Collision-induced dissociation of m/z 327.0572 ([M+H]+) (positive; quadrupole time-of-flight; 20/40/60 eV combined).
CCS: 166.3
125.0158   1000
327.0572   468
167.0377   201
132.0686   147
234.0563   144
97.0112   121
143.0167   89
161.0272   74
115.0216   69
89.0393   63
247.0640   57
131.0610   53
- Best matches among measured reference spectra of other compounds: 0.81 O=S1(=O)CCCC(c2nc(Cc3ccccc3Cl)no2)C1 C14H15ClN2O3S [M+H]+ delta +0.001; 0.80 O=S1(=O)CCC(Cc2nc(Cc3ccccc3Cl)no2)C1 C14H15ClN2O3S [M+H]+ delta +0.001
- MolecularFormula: C14H15ClN2O3S
- Known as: 2-({3-[(2-chlorophenyl)methyl]-1,2,4-oxadiazol-5-yl}methyl)-1lambda6-thiolane-1,1-dione
- Putative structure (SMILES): O=S1(=O)CCCC1Cc1nc(Cc2ccccc2Cl)no1
